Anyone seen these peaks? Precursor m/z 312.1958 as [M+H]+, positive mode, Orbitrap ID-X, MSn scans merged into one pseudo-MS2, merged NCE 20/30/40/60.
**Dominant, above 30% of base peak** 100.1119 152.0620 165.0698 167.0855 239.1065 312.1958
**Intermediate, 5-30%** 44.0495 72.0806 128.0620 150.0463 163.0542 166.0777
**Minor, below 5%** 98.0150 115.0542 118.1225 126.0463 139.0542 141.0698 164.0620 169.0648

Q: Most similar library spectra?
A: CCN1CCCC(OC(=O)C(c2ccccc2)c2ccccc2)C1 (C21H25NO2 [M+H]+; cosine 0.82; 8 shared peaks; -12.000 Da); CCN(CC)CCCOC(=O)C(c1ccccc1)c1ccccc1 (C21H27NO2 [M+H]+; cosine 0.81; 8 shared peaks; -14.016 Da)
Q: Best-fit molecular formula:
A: C20H25NO2
Q: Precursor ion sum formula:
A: C20H26NO2+
Q: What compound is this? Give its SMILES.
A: CCN(CC)CCOC(=O)C(c1ccccc1)c1ccccc1
Q: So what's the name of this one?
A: adiphenine
